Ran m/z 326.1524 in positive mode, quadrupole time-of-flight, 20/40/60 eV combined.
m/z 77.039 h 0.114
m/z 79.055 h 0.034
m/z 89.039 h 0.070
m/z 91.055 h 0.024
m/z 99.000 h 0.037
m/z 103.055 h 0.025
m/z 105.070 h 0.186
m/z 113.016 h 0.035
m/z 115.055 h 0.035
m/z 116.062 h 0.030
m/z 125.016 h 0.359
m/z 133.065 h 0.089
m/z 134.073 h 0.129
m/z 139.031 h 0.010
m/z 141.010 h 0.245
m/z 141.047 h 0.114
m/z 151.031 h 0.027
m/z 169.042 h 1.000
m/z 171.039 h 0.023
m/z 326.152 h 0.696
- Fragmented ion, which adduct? [M+H]+
- Candidate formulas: C17H24ClNO3 (+2.0 ppm), C15H26ClF2NS (+2.7 ppm), C15H23N3O3S (-2.7 ppm), C13H28NO4PS (-7.8 ppm); 36 CHNOPSFCl formulas within 10 ppm
- Composition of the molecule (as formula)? C17H24ClNO3
- For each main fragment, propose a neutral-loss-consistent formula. 169.042 C9H10ClO+; 141.010 C7H6ClO+; 125.016 C7H6Cl+
- Substructure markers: 125.016 = chlorobenzyl; 77.039 = phenyl
- Which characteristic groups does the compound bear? tertiary amine; benzene ring; morpholine; aryl chloride
- Proposed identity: 4-[(2-chloro-6-ethoxyphenyl)methyl]-1,9-dioxa-4-azaspiro[5.5]undecane
- Best-matching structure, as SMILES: CCOc1cccc(Cl)c1CN1CCOC2(CCOCC2)C1
